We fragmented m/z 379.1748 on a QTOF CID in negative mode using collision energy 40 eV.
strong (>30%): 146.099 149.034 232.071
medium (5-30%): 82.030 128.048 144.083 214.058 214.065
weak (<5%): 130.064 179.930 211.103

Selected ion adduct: [M-H]-. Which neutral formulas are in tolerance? C21H29FO3S (-0.2 ppm), C19H23F3N4O (-0.8 ppm), C15H25N8O2P (-4.6 ppm), C13H25F5N4O3 (-6.9 ppm), C18H33ClO4S (+8.6 ppm); 75 CHNOPSFCl formulas within 10 ppm. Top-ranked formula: C19H23F3N4O. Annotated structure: CC1CCc2ccccc2N1CCC(=O)NCc1cn(C)nc1C(F)(F)F.
